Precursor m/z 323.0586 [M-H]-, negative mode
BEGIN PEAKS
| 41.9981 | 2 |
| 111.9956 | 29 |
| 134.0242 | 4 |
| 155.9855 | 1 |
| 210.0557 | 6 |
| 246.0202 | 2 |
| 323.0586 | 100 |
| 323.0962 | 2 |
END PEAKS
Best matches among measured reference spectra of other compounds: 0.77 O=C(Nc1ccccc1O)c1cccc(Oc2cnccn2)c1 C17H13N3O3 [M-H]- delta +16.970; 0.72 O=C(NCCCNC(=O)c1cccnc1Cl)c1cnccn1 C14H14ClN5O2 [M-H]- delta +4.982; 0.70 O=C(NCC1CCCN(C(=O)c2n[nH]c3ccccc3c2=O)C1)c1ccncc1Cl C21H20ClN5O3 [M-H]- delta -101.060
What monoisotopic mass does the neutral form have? 324.0666
Candidate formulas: C9H17N4O5PS (+0.5 ppm), C18H13ClN2O2 (-2.1 ppm), C15H16O6S (-2.7 ppm), C13H15F3O4S (+4.8 ppm); 45 CHNOPSFCl formulas within 5 ppm
Elemental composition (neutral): C18H13ClN2O2
What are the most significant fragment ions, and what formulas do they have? 210.0557 C13H8NO2-, 134.0242 C7H4NO2-, 111.9956 C5H3ClN-
What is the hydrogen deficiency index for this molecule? 13
Proposed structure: O=C(Nc1ccc(Oc2ccccc2)cc1)c1ccnc(Cl)c1
MS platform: Orbitrap ID-X
Collision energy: merged NCE 20/45/60
